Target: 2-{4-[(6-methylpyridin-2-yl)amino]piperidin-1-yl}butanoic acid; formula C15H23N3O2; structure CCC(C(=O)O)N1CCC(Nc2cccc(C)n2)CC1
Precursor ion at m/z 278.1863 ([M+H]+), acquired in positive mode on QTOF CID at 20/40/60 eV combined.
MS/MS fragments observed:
No.,mass,INTENSITY,annotation
1,70.0658,5,C4H8N+
2,82.0661,4,C5H8N+
3,83.0735,6,C5H9N+
4,84.0813,6,C5H10N+
5,85.0655,2,
6,88.0763,7,C4H10NO+
7,92.0502,4,C6H6N+
8,109.0767,16,C6H9N2+
9,112.1126,6,C7H14N+
10,116.0713,16,C5H10NO2+
11,124.1127,11,C8H14N+
12,142.1233,20,C8H16NO+
13,147.0923,2,C9H11N2+
14,161.1081,4,C10H13N2+
15,170.1183,100,C9H16NO2+
16,175.1239,4,C11H15N2+
17,192.1503,3,C11H18N3+
18,232.1811,2,C14H22N3+
19,278.1875,77,C15H24N3O2+
